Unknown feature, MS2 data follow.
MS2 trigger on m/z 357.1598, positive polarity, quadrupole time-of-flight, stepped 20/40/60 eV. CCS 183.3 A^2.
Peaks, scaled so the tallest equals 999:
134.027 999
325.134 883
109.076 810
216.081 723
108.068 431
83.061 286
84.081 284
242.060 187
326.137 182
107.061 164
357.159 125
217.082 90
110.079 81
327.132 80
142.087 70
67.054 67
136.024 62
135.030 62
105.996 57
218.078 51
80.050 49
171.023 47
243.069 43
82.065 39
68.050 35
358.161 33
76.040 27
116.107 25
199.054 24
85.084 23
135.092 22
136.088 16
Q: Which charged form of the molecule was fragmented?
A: [M+H]+
Q: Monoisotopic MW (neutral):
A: 356.1518
Q: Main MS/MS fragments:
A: 325.134 C14H21N4O3S+, 216.081 C8H14N3O2S+, 134.027 C4H8NO2S+, 109.076 C6H9N2+, 108.068 C6H8N2+
Q: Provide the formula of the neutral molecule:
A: C15H24N4O4S
Q: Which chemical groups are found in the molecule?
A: methoxy, urea, pyrazole
Q: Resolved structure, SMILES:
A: COC1(CNC(=O)N2CCS(=O)(=O)CC2c2cnn(C)c2)CCC1
Q: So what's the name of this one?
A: N-[(1-methoxycyclobutyl)methyl]-3-(1-methyl-1H-pyrazol-4-yl)-1,1-dioxo-1lambda6-thiomorpholine-4-carboxamide
